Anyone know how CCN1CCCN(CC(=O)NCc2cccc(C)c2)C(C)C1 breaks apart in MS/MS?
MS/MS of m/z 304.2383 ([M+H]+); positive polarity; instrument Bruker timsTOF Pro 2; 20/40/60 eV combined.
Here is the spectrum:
72.0808:6[C4H10N+] 84.0810:5[C5H10N+] 86.0965:5[C5H12N+] 96.0809:11[C6H10N+] 98.0966:12[C6H12N+] 100.1122:16[C6H14N+] 105.0701:22[C8H9+] 112.1122:4[C7H14N+] 140.1311:8[C8H16N2+] 155.1544:13[C9H19N2+] 304.2389:100[C18H30N3O+]
CCS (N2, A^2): 177.8
